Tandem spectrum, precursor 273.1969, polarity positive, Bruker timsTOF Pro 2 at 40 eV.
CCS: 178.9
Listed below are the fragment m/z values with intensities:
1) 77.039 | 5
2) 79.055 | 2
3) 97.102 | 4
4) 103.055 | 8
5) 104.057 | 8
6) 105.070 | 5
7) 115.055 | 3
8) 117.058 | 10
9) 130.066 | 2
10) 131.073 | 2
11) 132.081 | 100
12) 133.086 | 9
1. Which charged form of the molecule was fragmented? [M+H-CH3OH]+
2. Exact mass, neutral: 304.2151
3. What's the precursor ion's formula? C17H25N2O+
4. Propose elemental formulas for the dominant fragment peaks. 132.081 C9H10N+, 117.058 C8H7N+, 103.055 C8H7+
5. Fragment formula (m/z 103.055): C8H7+
6. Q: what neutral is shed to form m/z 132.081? C8H15NO
7. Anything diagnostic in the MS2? 77.039 = phenyl
8. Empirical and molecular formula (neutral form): C18H28N2O2
9. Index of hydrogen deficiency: 6
10. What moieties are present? amide, methoxy, aniline nitrogen, benzene ring
11. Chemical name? 2-{[3-(1-methoxyethyl)phenyl]amino}-N-(2-methylcyclohexyl)acetamide
12. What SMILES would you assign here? N(CC(=O)NC1CCCCC1C)c1cccc(C(C)OC)c1
